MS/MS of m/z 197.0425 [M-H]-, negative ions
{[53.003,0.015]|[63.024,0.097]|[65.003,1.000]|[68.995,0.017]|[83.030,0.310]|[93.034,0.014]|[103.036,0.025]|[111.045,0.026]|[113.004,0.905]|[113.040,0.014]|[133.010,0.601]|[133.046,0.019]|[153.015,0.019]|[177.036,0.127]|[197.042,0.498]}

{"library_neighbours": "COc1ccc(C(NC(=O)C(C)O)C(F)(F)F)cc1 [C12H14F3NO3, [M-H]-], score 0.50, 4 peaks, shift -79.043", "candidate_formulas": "C5H14N2O2S2 (+0.5 ppm), C10H8F2O2 (+2.7 ppm), C13H10S (-2.8 ppm), C7H9F3O3 (-3.0 ppm)", "formula": "C7H9F3O3", "groups": "carboxylic acid, trifluoromethyl", "smiles": "CC1OCC(C(F)(F)F)C1C(=O)O", "instrument": "Orbitrap ID-X, MSn scans merged into one pseudo-MS2", "collision_energy": "merged NCE 20/30/40/60"}
